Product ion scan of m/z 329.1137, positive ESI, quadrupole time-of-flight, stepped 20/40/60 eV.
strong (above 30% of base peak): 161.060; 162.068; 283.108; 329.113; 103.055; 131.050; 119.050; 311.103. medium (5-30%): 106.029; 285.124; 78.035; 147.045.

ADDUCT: [M+H]+
FORMULA: C17H16N2O5
NAME: 5-[(8-methoxy-3,4-dihydro-2H-1-benzopyran-3-yl)carbamoyl]pyridine-2-carboxylic acid
SMILES: COc1cccc2c1OCC(NC(=O)c1ccc(C(=O)O)nc1)C2
